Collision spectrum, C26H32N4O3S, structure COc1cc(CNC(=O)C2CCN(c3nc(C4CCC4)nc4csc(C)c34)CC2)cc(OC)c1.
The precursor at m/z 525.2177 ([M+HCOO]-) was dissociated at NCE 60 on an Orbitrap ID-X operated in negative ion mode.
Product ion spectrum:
strong (>30%): 44.998
medium (5-30%): 190.043 218.074
